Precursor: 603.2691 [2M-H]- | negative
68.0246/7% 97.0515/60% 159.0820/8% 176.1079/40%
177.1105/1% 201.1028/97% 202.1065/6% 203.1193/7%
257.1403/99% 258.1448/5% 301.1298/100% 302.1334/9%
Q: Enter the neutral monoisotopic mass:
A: 302.1379
Q: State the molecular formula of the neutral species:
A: C15H18N4O3
Q: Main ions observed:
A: 301.1298 C15H17N4O3-; 257.1403 C14H17N4O-; 97.0515 C3H5N4-
Q: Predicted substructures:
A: carboxylic acid, amide, benzene ring
Q: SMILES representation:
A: Cc1ccc(CCC(=O)Nc2ncn(CC(=O)O)n2)c(C)c1
Q: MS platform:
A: Bruker timsTOF Pro 2
Q: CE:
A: 40 eV
Q: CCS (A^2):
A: 237.3
